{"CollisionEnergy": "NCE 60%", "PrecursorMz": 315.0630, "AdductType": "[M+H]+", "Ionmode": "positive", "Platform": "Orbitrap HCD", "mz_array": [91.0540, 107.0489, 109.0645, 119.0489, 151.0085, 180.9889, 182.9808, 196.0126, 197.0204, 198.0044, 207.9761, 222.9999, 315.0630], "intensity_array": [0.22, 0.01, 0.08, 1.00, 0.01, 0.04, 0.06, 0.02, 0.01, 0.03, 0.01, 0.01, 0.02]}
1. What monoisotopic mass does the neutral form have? 314.0548
2. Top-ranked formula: C16H14N2OS2
3. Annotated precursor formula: C16H15N2OS2+
4. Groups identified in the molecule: amide, thioether, benzene ring, thiazole
5. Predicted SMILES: CSc1nc2ccc(NC(=O)c3ccccc3C)cc2s1
